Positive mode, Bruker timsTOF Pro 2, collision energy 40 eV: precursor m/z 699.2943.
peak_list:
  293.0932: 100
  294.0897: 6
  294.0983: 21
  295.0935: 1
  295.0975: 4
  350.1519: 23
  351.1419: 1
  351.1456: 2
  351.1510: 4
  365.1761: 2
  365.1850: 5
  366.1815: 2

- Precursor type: [2M+H]+
- Composition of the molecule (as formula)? C20H19N3O3
- Index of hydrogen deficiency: 13
- Substructures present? amide; lactam; benzene ring
- Output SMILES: O=C1CCc2cc(C(=O)Nc3cccc(C(=O)NC4CC4)c3)ccc2N1
